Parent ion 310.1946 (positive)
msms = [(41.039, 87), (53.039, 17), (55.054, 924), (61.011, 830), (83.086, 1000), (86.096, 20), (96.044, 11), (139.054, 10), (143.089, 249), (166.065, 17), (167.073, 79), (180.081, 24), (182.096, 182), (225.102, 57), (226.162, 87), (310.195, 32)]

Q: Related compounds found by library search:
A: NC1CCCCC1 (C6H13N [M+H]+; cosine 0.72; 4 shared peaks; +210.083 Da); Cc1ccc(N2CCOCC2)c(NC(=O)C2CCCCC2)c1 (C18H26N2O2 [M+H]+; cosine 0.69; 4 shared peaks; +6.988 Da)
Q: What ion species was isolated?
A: [M+H]+
Q: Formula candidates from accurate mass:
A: C16H27N3OS (-0.5 ppm), C14H29FNO3P (+1.3 ppm), C13H25F2N3O3 (+3.0 ppm); 7 CHNOPSFCl formulas within 5 ppm
Q: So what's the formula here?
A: C16H27N3OS
Q: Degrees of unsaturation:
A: 5
Q: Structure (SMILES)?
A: Cc1nc(C2(NCCSC3CCCCC3)CCCC2)no1
Q: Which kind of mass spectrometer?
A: Orbitrap ID-X, MSn scans merged into one pseudo-MS2
Q: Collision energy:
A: stepped or merged NCE 15/20/40/60
